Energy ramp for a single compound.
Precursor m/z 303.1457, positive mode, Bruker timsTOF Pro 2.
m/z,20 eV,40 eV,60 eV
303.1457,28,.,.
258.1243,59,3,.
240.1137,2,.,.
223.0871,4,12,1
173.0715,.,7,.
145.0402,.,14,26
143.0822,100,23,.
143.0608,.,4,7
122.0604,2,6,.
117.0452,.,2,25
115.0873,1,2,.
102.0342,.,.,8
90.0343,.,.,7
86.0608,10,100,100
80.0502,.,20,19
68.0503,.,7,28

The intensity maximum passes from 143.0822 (C6H11N2O2+) at low energy to 86.0608 (C4H8NO+) at high energy.
1. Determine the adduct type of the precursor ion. [M+H]+
2. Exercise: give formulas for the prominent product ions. 258.1243 C14H16N3O2+; 223.0871 C14H11N2O+; 145.0402 C8H5N2O+; 143.0822 C6H11N2O2+; 117.0452 C7H5N2+; 86.0608 C4H8NO+; 80.0502 C5H6N+; 68.0503 C4H6N+
3. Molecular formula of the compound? C15H18N4O3
4. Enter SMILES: N#Cc1ccccc1NC(=O)CCN1CC(O)CC1C(N)=O
